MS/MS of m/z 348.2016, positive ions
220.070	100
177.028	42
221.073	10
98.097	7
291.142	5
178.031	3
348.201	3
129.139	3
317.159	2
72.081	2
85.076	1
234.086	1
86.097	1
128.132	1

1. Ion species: [M+H]+
2. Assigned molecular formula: C15H24F3N5O
3. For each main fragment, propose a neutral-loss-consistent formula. 220.070 C8H9F3N3O+, 177.028 C6H4F3N2O+, 98.097 C6H12N+
4. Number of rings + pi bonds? 5
5. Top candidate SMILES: CN1CCN(CCNC(=O)c2cc(C(F)(F)F)nn2C)CC1(C)C
6. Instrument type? Bruker timsTOF Pro 2
7. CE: 40 eV
8. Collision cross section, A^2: 181.9
